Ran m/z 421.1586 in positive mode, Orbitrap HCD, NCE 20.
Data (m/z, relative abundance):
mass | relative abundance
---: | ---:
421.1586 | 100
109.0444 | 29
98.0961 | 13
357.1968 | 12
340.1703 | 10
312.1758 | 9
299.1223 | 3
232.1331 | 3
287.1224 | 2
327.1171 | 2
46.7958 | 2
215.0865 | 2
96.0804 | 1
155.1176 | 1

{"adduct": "[M+H]+", "formula": "C21H25FN2O4S", "rdbe": "10", "smiles": "O=C(COc1ccccc1)N1CCC(CNS(=O)(=O)Cc2cccc(F)c2)CC1"}
